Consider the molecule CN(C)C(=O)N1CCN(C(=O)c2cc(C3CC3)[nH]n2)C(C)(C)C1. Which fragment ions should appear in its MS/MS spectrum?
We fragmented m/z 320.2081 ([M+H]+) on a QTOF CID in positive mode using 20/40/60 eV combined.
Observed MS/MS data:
> 30 %: 135.056 [C7H7N2O+], 231.161 [C13H19N4+]
5–30 %: 77.040, 98.097 [C6H12N+], 134.072 [C7H8N3+], 169.134 [C9H17N2O+], 178.098 [C9H12N3O+], 275.151 [C14H19N4O2+], 320.209 [C16H26N5O2+]
≤ 5 %: 72.046 [C3H6NO+], 141.103 [C7H13N2O+], 143.119 [C7H15N2O+]
